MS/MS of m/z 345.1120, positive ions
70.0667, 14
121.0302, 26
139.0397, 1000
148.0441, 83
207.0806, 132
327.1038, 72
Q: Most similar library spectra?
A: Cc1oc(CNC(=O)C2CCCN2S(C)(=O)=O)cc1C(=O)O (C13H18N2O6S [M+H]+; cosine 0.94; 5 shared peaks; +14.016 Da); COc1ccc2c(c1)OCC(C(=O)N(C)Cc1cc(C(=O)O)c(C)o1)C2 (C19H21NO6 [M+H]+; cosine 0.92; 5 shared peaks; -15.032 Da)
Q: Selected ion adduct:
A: [M+H]+
Q: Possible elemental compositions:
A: C12H20ClF3N4S (-0.6 ppm), C14H20N2O6S (+1.5 ppm), C13H22ClFO7 (+2.7 ppm), C12H25O7PS (-3.3 ppm), C9H22Cl2N8S (-5.2 ppm); 92 CHNOPSFCl formulas within 10 ppm
Q: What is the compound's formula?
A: C14H20N2O6S
Q: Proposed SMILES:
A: Cc1oc(CN(C)C(=O)C2CCCN2S(C)(=O)=O)cc1C(=O)O
Q: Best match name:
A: 5-{[1-(1-methanesulfonylpyrrolidin-2-yl)-N-methylformamido]methyl}-2-methylfuran-3-carboxylic acid
Q: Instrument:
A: Bruker timsTOF Pro 2
Q: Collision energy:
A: 20 eV
Q: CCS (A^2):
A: 175.6
